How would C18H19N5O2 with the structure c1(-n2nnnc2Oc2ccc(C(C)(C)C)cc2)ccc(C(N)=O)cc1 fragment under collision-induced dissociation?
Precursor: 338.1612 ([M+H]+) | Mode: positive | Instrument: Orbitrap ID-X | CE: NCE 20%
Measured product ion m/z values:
57.070; 14.3% = C4H9+ / 121.064; 14.0% / 135.080; 14.8% = C9H11O+ / 149.096; 49.2% = C10H13O+ / 150.103; 7.9% / 161.107; 10.0% / 162.066; 12.1% / 211.086; 46.5% / 237.065; 17.4% / 254.092; 43.5% / 267.148; 100.0% / 293.128; 6.4% / 295.144; 30.9% / 338.161; 51.0% = C18H20N5O2+
